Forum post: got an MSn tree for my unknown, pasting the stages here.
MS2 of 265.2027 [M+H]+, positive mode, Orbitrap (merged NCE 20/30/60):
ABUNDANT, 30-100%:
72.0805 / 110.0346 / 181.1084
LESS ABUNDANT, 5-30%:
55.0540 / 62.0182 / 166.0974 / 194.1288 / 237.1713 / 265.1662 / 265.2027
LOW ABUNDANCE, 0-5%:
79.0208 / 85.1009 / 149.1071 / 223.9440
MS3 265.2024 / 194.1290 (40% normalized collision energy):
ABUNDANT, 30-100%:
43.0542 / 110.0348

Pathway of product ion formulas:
C14H25N4O+, minus C4H9N gives C10H16N3O+
Which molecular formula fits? C14H24N4O. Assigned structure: CC(C)CC(C)n1nccc1NC(=O)N1CC(C)C1.
